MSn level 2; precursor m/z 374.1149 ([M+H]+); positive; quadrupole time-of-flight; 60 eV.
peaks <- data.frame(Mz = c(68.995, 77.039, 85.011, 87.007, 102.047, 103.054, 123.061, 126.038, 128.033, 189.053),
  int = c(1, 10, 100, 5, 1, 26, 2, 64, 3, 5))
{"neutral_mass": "373.1072", "precursor_ion": "C16H19F3N3O2S+", "fragments": "126.038 C6H8NS+; 103.054 C8H7+; 77.039 C6H5+", "diagnostic_ions": "77.039 = phenyl", "formula": "C16H18F3N3O2S", "rdbe": "8", "groups": "urea, benzene ring, thiazole, trifluoromethyl", "smiles": "FC(F)(F)Oc1ccc(C(C)NC(=O)NCc2nc(C)sc2C)cc1"}
